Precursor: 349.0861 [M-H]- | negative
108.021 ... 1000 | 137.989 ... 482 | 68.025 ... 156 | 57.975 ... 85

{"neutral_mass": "350.0936", "candidate_formulas": "C16H18N2O5S (-0.8 ppm), C11H17Cl2FN8 (-1.0 ppm), C13H20Cl2F4N2 (-1.7 ppm), C17H11FN6O2 (+1.8 ppm), C12H21ClF2O7 (-2.9 ppm); 57 CHNOPSFCl formulas within 5 ppm", "formula": "C16H18N2O5S", "fragments": "108.021 C6H4O2-", "smiles": "CCOC(=O)Cc1csc(NC(=O)COc2ccc(OC)cc2)n1", "instrument": "Orbitrap ID-X", "collision_energy": "60% (normalized)"}
